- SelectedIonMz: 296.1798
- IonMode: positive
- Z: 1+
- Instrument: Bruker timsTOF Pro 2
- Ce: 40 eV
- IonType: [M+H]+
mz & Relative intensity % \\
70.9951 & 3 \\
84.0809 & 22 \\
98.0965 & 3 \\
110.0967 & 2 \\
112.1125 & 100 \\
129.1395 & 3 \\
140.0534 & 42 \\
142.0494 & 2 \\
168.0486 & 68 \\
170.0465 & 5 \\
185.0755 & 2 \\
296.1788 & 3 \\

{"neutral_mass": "295.1718", "precursor_ion": "C15H26N3OS+", "fragments": "168.0486 C8H10NOS+, 140.0534 C7H10NS+, 112.1125 C7H14N+", "formula": "C15H25N3OS", "rdbe": "5", "groups": "amide; tertiary amine; pyrrolidine; thiazole", "smiles": "CCN1CCCC1CNC(=O)Cc1csc(C(C)C)n1"}
